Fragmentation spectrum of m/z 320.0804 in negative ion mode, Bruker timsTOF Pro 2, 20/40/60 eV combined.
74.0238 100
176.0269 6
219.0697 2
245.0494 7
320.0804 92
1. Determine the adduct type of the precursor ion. [M-H]-
2. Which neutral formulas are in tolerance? C15H16ClN3O3 (-1.1 ppm), C9H19F3N3O2PS (-3.4 ppm), C9H16F4N3O3P (+3.5 ppm), C8H21ClN3O6P (+6.3 ppm); 64 CHNOPSFCl formulas within 10 ppm
3. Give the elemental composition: C15H16ClN3O3
4. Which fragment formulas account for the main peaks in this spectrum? 245.0494 C13H10ClN2O-; 176.0269 C10H7ClN-; 74.0238 C2H4NO2-
5. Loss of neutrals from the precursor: C2H5NO2 (glycine) to 245.0494
6. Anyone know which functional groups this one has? carboxylic acid; amide; benzene ring; pyrazole; aryl chloride
7. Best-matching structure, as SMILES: Cc1nn(-c2ccc(Cl)cc2)c(C)c1CC(=O)NCC(=O)O
